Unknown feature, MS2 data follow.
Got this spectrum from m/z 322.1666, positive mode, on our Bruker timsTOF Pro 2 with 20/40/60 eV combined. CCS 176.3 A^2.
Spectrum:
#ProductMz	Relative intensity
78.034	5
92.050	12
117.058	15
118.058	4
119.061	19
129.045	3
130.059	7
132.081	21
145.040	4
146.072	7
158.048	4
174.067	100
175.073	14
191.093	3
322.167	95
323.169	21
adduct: [M+H]+
precursor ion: C18H20N5O+
formula: C18H19N5O
groups: amide, primary amine, pyridine, pyrrolidine, imidazole
smiles: c1c(CN)ccc2nc(C(=O)N3CCCC3c3ccccn3)cn12
